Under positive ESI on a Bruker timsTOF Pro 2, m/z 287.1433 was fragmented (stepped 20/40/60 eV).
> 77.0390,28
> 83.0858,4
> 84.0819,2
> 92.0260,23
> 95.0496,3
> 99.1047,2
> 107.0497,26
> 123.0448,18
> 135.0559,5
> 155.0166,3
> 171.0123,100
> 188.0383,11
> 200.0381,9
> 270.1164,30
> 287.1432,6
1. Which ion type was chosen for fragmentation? [M+H]+
2. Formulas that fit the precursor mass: C13H22N2O3S (+3.2 ppm), C9H21F2N4O2P (-3.5 ppm), C9H22N2O8 (-5.6 ppm), C12H25Cl2FN2 (-6.5 ppm), C7H23N6O2PS (+6.8 ppm); 27 CHNOPSFCl formulas within 10 ppm
3. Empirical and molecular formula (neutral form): C13H22N2O3S
4. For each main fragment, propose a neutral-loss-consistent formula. 270.1164 C13H20NO3S+; 200.0381 C8H10NO3S+; 188.0383 C7H10NO3S+; 171.0123 C7H7O3S+; 107.0497 C7H7O+; 92.0260 C6H4O+; 83.0858 C6H11+; 77.0390 C6H5+
5. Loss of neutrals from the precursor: H3N (ammonia) to 270.1164
6. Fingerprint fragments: 77.0390 = phenyl
7. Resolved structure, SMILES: CCC(N)(CC)CNS(=O)(=O)c1ccc(OC)cc1
